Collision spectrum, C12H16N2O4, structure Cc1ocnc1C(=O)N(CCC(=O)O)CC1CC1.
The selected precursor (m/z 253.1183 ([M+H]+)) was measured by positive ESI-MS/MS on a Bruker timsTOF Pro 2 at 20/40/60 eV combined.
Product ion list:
68.014 51 C3H2NO+
84.081 32 C5H10N+
110.024 999 C5H4NO2+
139.051 773 C6H7N2O2+
181.061 399 C8H9N2O3+
193.098 28 C10H13N2O2+
199.072 84 C8H11N2O4+
253.119 132 C12H17N2O4+
Ion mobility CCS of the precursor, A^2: 153.6
